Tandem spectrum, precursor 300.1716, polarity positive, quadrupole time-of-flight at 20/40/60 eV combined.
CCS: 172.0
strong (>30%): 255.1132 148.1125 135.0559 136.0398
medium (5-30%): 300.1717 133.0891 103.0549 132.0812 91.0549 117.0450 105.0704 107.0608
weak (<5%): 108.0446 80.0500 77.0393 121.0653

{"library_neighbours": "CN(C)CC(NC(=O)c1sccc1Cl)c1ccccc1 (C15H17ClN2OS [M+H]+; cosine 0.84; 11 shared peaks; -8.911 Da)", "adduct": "[M+H]+", "formula": "C17H21N3O2", "neutral_losses": "C2H7N (dimethylamine or ethylamine) to 255.1132", "rdbe": "9", "groups": "amide, tertiary amine, benzene ring, pyridine", "smiles": "Cc1ccc(C(=O)NC(CN(C)C)c2ccccc2)c(=O)[nH]1"}
